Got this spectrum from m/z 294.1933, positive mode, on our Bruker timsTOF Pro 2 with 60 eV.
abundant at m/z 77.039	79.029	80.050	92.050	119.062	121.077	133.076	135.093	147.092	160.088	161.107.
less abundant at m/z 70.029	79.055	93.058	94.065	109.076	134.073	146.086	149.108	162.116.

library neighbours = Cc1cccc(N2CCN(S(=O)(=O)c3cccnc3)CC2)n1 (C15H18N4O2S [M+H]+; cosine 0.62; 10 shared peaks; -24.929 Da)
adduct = [M+H]+
neutral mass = 293.1852
formula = C14H23N5O2
fragments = 161.107 C10H13N2+, 160.088 C9H10N3+, 133.076 C8H9N2+, 119.062 C7H7N2+, 80.050 C5H6N+
groups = amide, alcohol, tertiary amine, piperazine
smiles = CC1CN(c2ccc(C(=O)NCCO)nn2)CC(C)N1C
